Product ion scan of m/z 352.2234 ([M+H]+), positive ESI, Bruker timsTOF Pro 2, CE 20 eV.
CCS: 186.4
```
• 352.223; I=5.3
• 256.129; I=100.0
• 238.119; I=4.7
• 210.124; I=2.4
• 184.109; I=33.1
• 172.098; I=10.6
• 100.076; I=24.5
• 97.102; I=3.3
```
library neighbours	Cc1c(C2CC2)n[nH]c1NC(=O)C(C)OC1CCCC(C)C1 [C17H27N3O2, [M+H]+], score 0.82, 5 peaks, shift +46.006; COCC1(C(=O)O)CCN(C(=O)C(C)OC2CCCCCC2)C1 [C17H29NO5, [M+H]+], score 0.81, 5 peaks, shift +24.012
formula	C18H29N3O4
fragments	256.129 C11H18N3O4+, 238.119 C11H16N3O3+, 184.109 C8H14N3O2+, 172.098 C8H14NO3+, 100.076 C5H10NO+
smiles	COC1CC(c2nnc(C)o2)N(C(=O)C(C)OC2CCCC(C)C2)C1
